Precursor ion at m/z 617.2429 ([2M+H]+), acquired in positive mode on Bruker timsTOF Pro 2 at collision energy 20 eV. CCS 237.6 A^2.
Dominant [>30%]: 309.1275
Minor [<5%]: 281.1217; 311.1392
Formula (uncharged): C16H13FN6. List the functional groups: aniline nitrogen; nitrile; benzene ring; aryl fluoride. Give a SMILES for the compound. Cc1nnnn1-c1cc(NCc2cccc(C#N)c2)ccc1F.
